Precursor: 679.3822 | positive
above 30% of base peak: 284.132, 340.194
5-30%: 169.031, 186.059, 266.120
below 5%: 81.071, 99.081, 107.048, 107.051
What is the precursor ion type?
[2M+H]+
Molecular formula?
C18H29NO3S
Exercise: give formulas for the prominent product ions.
340.194 C18H30NO3S+; 284.132 C14H22NO3S+; 266.120 C14H20NO2S+; 186.059 C8H12NO2S+; 169.031 C8H9O2S+
Connectivity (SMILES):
CC(C)(C)OC1CC(NCc2ccc(S(C)(=O)=O)cc2)C1(C)C
Instrument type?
Bruker timsTOF Pro 2
Collision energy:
stepped 20/40/60 eV
Collision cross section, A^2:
266.1
